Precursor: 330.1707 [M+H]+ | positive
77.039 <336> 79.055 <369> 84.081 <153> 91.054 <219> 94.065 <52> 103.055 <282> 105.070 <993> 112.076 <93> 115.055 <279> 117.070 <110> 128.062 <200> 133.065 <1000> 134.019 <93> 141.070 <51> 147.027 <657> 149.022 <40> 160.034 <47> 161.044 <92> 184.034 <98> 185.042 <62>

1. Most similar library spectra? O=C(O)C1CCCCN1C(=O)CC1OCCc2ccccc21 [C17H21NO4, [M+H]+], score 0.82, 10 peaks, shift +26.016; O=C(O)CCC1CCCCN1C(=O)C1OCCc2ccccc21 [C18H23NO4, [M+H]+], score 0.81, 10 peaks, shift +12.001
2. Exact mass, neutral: 329.1627
3. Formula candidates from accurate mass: C12H23N7O2S (+0.1 ppm), C19H23NO4 (+2.2 ppm), C17H28FNS2 (-3.9 ppm), C9H25Cl2N9 (+7.4 ppm), C14H21F2N5O2 (-8.8 ppm); 35 CHNOPSFCl formulas within 10 ppm
4. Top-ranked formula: C19H23NO4
5. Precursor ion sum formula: C19H24NO4+
6. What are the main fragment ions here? 133.065 C9H9O+, 128.062 C10H8+, 115.055 C9H7+, 105.070 C8H9+, 103.055 C8H7+, 91.054 C7H7+, 79.055 C6H7+, 77.039 C6H5+
7. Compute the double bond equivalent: 9
8. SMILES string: O=C(O)C1CC2CCCCC2N1C(=O)C1OCCc2ccccc21
9. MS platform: Bruker timsTOF Pro 2
10. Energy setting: 60 eV
11. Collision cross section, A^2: 174.8
